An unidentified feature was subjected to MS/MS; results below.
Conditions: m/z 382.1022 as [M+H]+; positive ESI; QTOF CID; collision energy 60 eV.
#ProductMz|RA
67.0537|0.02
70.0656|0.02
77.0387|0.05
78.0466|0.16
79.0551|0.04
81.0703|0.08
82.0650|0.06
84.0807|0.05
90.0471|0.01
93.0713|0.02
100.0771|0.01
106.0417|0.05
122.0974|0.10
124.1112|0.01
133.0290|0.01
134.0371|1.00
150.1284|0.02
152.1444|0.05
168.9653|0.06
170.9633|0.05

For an [M+H]+ ion, the uncharged species has mass 382.1022 - 1.0073 = 381.0949 Da.
Allowing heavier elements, C18H24BrNO3 fits at +2.5 ppm (RDBE 7).
Given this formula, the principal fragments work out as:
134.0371 C8H6O2+, loss of C10H19BrNO
122.0974 C8H12N+, loss of C10H13BrO3
82.0650 C5H8N+, loss of C13H17BrO3
81.0703 C6H9+, loss of C12H16BrNO3
78.0466 C6H6+, loss of C12H19BrNO3
Annotated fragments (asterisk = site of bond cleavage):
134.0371 *c1ccccc1C(*)C(=O)O
81.0703 *C(*)C1CCCC1
78.0466 *c1ccccc1*
Solution: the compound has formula C18H24BrNO3 and SMILES O=C(O)C(c1ccccc1Br)N1CCC(O)C(C2CCCC2)C1.
